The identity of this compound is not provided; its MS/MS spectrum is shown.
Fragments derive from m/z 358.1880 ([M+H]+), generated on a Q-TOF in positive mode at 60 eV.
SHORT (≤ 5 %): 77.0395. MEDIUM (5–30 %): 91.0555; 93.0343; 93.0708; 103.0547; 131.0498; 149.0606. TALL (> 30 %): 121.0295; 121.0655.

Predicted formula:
C18H23N5O3
Candidate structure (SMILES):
CCOc1ccccc1C(=O)N1CCCC1C(=O)NCc1nncn1C
